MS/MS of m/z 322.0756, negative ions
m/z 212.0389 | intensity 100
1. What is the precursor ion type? [M-H]-
2. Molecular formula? C15H17NO5S
3. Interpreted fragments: 212.0389 C9H10NO3S-
4. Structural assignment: CC1Cc2cc(S(=O)(=O)NC3C=CC(C(=O)O)C3)ccc2O1
5. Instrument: Bruker timsTOF Pro 2
6. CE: 20 eV
7. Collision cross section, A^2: 170.7
